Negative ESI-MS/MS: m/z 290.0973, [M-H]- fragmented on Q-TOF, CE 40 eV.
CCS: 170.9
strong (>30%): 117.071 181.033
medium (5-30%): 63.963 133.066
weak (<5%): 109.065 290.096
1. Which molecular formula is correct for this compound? C14H17N3O2S
2. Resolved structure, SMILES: CCc1cc(NS(=O)(=O)c2ccc3c(c2)CCC3)[nH]n1
3. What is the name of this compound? N-(3-ethyl-1H-pyrazol-5-yl)-2,3-dihydro-1H-indene-5-sulfonamide
